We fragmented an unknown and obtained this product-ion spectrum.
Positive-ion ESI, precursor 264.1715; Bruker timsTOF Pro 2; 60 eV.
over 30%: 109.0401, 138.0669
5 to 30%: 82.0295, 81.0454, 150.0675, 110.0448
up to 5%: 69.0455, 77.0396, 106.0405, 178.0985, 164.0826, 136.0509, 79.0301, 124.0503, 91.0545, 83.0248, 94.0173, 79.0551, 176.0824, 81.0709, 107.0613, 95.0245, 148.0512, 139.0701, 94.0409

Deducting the [M+H]+ adduct from the precursor gives 264.1715 - 1.0073 = 263.1642 Da.
Considering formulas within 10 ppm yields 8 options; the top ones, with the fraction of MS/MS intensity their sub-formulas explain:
C7H21N9S +0.6 ppm, 77%
C12H26NO3P -3.1 ppm, 85%
C14H21N3O2 +3.2 ppm, 97%
C13H26ClNO2 -3.7 ppm, 77%
C9H22ClN7 +6.5 ppm, 78%
Alternative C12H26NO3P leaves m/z 69.0455 unexplained; C14H21N3O2 annotates it as C3H5N2+.
Formula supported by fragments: C14H21N3O2, +3.2 ppm, RDBE 6.
Candidate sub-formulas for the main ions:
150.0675 C7H8N3O+, loss of C7H14O
138.0669 C6H8N3O+, loss of C8H14O
109.0401 C5H5N2O+, loss of C9H17NO
81.0454 C4H5N2+, loss of C10H17NO2
69.0455 C3H5N2+, loss of C11H17NO2
Putative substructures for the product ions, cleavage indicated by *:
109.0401 *c1nccc(OC)n1
81.0454 *c1ccnc(*)n1
Taken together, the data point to COc1ccnc(N2CCC(C3CCOCC3)C2)n1 (C14H21N3O2).
